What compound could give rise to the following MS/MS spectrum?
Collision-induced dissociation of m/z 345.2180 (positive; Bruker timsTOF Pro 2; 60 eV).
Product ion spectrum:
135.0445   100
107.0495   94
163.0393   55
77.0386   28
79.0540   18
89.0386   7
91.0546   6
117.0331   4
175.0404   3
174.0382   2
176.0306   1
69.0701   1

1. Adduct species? [M+NH4]+
2. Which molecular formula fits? C20H25NO3
3. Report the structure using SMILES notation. Cc1cccc(OCC(=O)NCc2cccc(COC(C)C)c2)c1
